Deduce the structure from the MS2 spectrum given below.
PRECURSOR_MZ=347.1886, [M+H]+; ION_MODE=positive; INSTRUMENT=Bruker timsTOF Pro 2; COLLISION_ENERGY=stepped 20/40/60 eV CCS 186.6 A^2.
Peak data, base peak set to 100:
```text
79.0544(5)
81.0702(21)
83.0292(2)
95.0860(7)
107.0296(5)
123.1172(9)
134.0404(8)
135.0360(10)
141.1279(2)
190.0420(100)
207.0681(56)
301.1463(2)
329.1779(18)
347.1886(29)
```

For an [M+H]+ ion, the uncharged species has mass 347.1886 - 1.0073 = 346.1813 Da.
Neutral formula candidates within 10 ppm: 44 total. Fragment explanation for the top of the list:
C19H27N2O2P +0.9 ppm, 94%
C18H23FN4O2 +2.4 ppm, 100%
C21H22N4O +5.7 ppm, 90%
C13H26N6O3S +7.6 ppm, 93%
Final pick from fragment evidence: C18H23FN4O2, at +2.4 ppm, RDBE 9.
Taking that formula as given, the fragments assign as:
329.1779 C18H22FN4O+, loss of water (H2O)
207.0681 C9H8FN4O+, loss of C9H16O
190.0420 C9H5FN3O+, loss of C9H19NO
123.1172 C9H15+, loss of C9H9FN4O2
95.0860 C7H11+, loss of C11H13FN4O2
81.0702 C6H9+, loss of C12H15FN4O2
79.0544 C6H7+, loss of C12H17FN4O2
Which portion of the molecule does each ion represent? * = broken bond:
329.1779 *CCC(NC(=O)c1cnn(-c2ccc(F)cc2)n1)C1CCCCC1
207.0681 *NC(=O)c1cnn(-c2ccc(F)cc2)n1
190.0420 *C(=O)c1cnn(-c2ccc(F)cc2)n1
123.1172 *CCC(*)C1CCCCC1
What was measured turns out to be O=C(NC(CCO)C1CCCCC1)c1cnn(-c2ccc(F)cc2)n1, i.e. C18H23FN4O2.
